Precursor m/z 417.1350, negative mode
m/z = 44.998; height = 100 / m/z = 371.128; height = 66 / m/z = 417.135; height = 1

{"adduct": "[M+HCOO]-", "candidate_formulas": "C24H20O4 (+1.7 ppm), C22H25FS2 (-3.7 ppm), C19H21ClN4O2 (+4.0 ppm), C18H22F2O6 (-4.4 ppm); 50 CHNOPSFCl formulas within 5 ppm", "formula": "C19H21ClN4O2", "smiles": "CNc1ccc(Cl)c(C(=O)NC2CCN(C(=O)c3ccncc3)CC2)c1", "instrument": "Orbitrap ID-X", "collision_energy": "NCE 15"}
